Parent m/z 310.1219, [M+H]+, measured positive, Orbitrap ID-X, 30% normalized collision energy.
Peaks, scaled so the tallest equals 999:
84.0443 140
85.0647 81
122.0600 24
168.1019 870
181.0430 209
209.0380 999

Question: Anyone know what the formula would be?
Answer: C14H19N3O3S
Question: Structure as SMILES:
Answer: C1CCOC1CNC(=O)CC1CSc2ncc(C)c(=O)n21
